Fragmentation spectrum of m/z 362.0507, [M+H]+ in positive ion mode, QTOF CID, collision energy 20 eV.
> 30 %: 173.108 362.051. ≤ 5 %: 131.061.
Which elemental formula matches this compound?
C16H16BrN3O2
Index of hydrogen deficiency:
10
Output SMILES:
CCCC(NC(=O)c1ccc(Br)o1)c1nc2ccccc2[nH]1
Chemical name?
N-[1-(1H-1,3-benzodiazol-2-yl)butyl]-5-bromofuran-2-carboxamide
